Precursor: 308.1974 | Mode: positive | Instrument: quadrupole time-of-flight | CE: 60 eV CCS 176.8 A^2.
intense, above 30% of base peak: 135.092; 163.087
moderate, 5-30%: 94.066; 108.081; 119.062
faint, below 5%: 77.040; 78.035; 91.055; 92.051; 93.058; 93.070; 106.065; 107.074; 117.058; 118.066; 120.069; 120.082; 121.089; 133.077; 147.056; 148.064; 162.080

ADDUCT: [M+H]+
NEUTRAL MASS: 307.1896
PRECURSOR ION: C16H26N3O3+
FRAGMENTS: 163.087 C9H11N2O+; 135.092 C8H11N2+; 119.062 C7H7N2+; 108.081 C7H10N+; 94.066 C6H8N+
FORMULA: C16H25N3O3
RDBE: 6
GROUPS: urea; pyridine; morpholine
SMILES: CCOCC1CN(C(=O)Nc2c(C)cc(C)nc2C)CCO1
